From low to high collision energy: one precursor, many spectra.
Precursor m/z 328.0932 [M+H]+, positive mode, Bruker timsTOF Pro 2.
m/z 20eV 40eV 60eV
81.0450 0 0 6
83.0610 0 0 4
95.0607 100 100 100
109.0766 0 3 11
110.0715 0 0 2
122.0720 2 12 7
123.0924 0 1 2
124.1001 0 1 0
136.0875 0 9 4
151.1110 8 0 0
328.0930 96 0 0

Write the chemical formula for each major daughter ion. 95.0607 C5H7N2+. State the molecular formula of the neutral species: C14H15F2N3O2S. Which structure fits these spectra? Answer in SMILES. N(Cc1nccn1C)(C1CC1)S(=O)(=O)c1cc(F)ccc1F.
